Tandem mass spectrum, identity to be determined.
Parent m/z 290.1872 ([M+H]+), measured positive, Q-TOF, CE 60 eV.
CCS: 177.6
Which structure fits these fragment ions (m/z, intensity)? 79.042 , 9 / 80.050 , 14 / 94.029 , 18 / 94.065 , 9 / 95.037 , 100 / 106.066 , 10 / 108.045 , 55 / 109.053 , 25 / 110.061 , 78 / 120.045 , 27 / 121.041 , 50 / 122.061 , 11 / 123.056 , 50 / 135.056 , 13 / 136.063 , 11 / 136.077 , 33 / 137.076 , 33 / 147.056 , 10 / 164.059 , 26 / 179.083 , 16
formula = C16H23N3O2
smiles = COc1cnccc1C(C)NC(=O)NCC1(C2CC2)CC1
